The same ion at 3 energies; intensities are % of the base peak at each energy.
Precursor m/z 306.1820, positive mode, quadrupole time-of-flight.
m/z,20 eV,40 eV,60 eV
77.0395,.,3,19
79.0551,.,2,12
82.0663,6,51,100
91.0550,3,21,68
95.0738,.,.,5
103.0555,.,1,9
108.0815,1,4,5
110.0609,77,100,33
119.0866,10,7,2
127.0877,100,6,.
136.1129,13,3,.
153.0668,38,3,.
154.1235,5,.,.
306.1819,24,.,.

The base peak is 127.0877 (C6H11N2O+) when the collision energy is low and 82.0663 (C5H8N+) when it is high.
{"adduct": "[M+H]+", "formula": "C16H23N3O3", "smiles": "CCc1nc(CNC(=O)NCC23CC2COC32CCC2)co1"}
